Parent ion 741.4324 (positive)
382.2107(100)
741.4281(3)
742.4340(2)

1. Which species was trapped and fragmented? [2M+Na]+
2. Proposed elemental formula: C20H29N3O3
3. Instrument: Bruker timsTOF Pro 2
4. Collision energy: 20 eV
5. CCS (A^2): 282.8
